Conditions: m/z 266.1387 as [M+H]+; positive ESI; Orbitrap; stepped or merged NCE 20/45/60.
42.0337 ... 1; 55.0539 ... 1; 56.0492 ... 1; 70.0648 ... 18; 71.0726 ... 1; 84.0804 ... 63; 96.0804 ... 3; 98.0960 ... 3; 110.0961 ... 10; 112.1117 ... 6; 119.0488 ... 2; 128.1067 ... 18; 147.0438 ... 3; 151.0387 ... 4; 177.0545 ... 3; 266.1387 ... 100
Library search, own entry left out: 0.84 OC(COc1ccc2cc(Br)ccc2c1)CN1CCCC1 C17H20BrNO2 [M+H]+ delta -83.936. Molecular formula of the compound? C14H19NO4. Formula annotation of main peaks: 128.1067 C7H14NO+, 84.0804 C5H10N+, 70.0648 C4H8N+. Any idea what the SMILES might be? OC(COc1ccc2c(c1)OCO2)CN1CCCC1.
